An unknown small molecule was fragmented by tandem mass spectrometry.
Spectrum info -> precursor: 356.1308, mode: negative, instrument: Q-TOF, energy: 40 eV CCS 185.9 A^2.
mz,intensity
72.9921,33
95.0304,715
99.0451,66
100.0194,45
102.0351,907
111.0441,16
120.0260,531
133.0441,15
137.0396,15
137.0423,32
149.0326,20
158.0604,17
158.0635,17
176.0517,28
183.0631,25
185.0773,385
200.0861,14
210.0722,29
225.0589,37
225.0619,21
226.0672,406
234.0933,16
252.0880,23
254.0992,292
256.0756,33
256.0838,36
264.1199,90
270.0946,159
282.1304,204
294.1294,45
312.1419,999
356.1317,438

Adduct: [M-H]-
Neutral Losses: CO2 (carbon dioxide) to 312.1419
Formula: C20H20FNO4
Smiles: CC1CC(C(=O)NC(c2ccccc2)c2ccc(F)cc2)OC1C(=O)O
